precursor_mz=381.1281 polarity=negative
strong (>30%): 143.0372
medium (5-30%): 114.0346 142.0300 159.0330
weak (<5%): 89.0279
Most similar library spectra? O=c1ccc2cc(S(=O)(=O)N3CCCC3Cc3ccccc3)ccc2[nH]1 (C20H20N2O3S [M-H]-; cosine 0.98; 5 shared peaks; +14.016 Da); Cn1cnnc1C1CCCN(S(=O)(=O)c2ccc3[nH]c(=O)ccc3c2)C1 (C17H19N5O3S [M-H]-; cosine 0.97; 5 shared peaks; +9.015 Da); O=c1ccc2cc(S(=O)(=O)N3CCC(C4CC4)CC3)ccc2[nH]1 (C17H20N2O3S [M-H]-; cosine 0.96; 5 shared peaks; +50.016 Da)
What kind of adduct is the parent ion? [M-H]-
What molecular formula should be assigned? C21H22N2O3S
Main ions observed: 143.0372 C9H5NO-; 142.0300 C9H4NO-; 114.0346 C8H4N-
In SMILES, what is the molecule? c1ccccc1CC1CCCCN1S(=O)(=O)c1ccc2[nH]c(=O)ccc2c1
Substance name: 6-[(2-benzylpiperidin-1-yl)sulfonyl]-1,2-dihydroquinolin-2-one
Instrument: Bruker timsTOF Pro 2
Energy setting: 60 eV
Collision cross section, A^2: 192.4
